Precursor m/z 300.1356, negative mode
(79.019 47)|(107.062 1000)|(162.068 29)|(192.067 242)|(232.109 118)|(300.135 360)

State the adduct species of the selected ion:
[M-H]-
What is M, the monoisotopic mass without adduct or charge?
301.1426
Which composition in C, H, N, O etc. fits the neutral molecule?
C16H19N3O3
If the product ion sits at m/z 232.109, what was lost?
C4H4O
Assigned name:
2-[(furan-2-yl)formamido]-3-methyl-N-(2-methylpyridin-4-yl)butanamide
Can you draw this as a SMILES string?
Cc1cc(NC(=O)C(NC(=O)c2ccco2)C(C)C)ccn1
Which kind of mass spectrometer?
Bruker timsTOF Pro 2
Collision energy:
stepped 20/40/60 eV
Collision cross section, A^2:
177.2
